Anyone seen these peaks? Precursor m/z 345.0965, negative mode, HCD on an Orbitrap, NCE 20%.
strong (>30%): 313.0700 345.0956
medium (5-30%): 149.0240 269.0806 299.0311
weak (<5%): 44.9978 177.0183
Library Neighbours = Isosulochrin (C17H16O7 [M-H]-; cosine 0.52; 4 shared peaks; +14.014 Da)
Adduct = [M-H]-
Formula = C18H18O7
Fragments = 313.0700 C17H13O6-; 269.0806 C16H13O4-; 149.0240 C8H5O3-
Class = Organic oxygen compounds > Organooxygen compounds > Ethers
Groups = lactone, phenol, methoxy, benzene ring
Smiles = O(C)Cc1c(O)cc(C)cc1Oc1c(C)c2c(c(O)c1O)C(=O)OC2
